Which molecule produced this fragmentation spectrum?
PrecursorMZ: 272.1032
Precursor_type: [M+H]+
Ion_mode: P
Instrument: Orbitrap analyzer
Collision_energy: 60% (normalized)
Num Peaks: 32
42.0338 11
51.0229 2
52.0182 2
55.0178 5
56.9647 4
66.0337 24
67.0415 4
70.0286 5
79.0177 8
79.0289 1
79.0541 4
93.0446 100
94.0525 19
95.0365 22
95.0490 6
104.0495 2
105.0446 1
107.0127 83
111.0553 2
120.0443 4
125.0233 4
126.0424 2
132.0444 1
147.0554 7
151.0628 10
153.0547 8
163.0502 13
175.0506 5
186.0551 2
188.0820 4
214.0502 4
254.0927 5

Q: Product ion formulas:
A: 151.0628 C8H9NO2+; 107.0127 C6H3O2+; 95.0365 C5H5NO+; 94.0525 C5H6N2+; 93.0446 C5H5N2+
Q: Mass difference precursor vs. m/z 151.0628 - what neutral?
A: C6H5N2O
Q: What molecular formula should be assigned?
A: C14H13N3O3
Q: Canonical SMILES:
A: Cc1nccc(C(=O)Nc2ccc3c(c2)OCCO3)n1
